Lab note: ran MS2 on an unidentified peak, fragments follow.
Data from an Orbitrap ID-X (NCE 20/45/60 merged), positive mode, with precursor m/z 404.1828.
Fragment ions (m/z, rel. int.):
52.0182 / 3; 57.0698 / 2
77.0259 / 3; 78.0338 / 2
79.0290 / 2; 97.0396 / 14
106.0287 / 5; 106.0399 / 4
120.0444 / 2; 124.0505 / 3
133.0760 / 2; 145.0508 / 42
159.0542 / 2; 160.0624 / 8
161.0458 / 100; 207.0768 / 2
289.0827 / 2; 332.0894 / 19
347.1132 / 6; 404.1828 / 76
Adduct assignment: [M+H]+. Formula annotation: C21H21N7O2. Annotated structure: CCc1cc(-c2nc(-c3cnc4cnccn34)no2)c2c(CC(C)(C)C)noc2n1.
